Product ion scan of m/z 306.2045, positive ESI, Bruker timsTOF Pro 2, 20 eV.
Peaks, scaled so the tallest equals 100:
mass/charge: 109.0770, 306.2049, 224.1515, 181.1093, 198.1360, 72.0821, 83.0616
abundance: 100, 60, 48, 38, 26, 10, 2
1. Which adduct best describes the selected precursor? [M+H]+
2. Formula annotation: C14H23N7O
3. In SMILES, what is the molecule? CC(NC(=O)Nc1cnn(CCN(C)C)c1)c1cnn(C)c1
